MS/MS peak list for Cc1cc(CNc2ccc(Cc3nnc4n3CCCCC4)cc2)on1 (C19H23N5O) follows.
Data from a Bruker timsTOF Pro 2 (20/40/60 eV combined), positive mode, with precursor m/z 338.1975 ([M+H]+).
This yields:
- Faint, 0-5%: 241.145 [C14H17N4+]; 138.103 [C7H12N3+]; 227.138; 188.106
- Moderate, 5-30%: 242.153; 96.045 [C5H6NO+]; 106.066 [C7H8N+]; 150.103 [C8H12N3+]; 201.103 [C12H13N2O+]; 255.160 [C15H19N4+]; 118.065 [C8H8N+]
- Intense, 30-100%: 338.198 [C19H24N5O+]
